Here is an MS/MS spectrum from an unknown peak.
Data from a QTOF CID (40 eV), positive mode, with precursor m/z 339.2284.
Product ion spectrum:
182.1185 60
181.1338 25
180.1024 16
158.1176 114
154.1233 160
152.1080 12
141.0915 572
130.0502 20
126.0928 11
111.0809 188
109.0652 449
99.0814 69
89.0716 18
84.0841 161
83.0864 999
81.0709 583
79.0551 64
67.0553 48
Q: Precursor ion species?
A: [M+H]+
Q: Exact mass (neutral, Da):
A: 338.2206
Q: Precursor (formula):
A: C18H31N2O4+
Q: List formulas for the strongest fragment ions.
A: 141.0915 C8H13O2+, 83.0864 C6H11+, 81.0709 C6H9+
Q: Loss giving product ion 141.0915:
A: C10H18N2O2
Q: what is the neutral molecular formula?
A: C18H30N2O4
Q: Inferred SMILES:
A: COC(=O)CC1(NC(=O)C(C)NC(=O)C2CCCCC2)CCCC1
